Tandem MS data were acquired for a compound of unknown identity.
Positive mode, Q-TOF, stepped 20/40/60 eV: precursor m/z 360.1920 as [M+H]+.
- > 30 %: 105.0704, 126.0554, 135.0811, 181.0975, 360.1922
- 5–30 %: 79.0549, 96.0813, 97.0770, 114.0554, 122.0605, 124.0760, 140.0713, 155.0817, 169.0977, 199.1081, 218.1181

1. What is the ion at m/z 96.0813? C6H10N+
2. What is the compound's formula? C19H25N3O4
3. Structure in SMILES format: CNC(=O)C1CC(=O)N(C2CN(C(=O)COc3cc(C)cc(C)c3)C2)C1
4. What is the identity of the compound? 1-{1-[2-(3,5-dimethylphenoxy)acetyl]azetidin-3-yl}-N-methyl-5-oxopyrrolidine-3-carboxamide
